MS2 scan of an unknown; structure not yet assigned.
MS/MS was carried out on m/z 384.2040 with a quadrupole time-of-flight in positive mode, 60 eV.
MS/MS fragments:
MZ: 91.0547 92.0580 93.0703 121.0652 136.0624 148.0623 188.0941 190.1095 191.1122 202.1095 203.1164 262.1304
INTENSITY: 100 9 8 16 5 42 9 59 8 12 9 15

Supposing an [M+H]+ ion, M works out to 384.2040 - 1.0073 = 383.1967 Da.
52 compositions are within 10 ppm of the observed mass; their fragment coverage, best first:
C17H26FN5O4 -0.4 ppm, 100%
C20H25N5O3 +2.6 ppm, 100%
C14H26N9O2P +5.3 ppm, 100%
Fragment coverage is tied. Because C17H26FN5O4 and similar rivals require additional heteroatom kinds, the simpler C20H25N5O3 is chosen (+2.6 ppm; RDBE 11).
Breaking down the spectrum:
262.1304 C12H16N5O2+, loss of C8H10O
190.1095 C9H12N5+, loss of C11H14O3
148.0623 C6H6N5+, loss of C14H20O3
121.0652 C8H9O+, loss of C12H17N5O2
91.0547 C7H7+, loss of C13H19N5O3; benzyl/tropylium
Rough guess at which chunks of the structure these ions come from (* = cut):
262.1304 *OCC(O)Cn1cnc2c(N3CCCC3)ncnc21
190.1095 *n1cnc2c(N3CCCC3)ncnc21
121.0652 *Cc1ccccc1OC
91.0547 *Cc1ccccc1*
Answer: C20H25N5O3, COc1ccccc1COCC(O)Cn1cnc2c(N3CCCC3)ncnc21
